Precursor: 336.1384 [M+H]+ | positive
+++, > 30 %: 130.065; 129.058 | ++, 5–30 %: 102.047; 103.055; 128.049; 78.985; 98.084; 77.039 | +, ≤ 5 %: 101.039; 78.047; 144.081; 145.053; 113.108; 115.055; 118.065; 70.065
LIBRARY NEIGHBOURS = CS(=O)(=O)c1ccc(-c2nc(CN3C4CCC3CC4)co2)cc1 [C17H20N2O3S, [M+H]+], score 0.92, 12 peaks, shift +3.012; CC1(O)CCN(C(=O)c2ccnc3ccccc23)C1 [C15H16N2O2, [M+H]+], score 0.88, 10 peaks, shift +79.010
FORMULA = C16H21N3O3S
GROUPS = sulfone, secondary amine, tertiary amine, benzene ring, piperazine
SMILES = CC1CN(Cc2coc(-c3ccc(S(C)(=O)=O)cc3)n2)CCN1
INSTRUMENT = Bruker timsTOF Pro 2
COLLISION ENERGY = 60 eV
CCS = 188.5
